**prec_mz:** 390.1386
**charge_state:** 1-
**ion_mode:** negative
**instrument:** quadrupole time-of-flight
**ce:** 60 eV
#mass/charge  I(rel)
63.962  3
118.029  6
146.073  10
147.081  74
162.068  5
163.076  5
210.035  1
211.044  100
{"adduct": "[M-H]-", "neutral_mass": "391.1453", "fragments": "211.044 C10H11O3S-; 163.076 C10H11O2-; 162.068 C10H10O2-; 147.081 C10H11O-; 146.073 C10H10O-; 63.962 O2S-", "formula": "C20H25NO5S", "smiles": "COCC(NS(=O)(=O)c1ccc2c(c1)CC(C)(C)O2)c1cccc(OC)c1"}
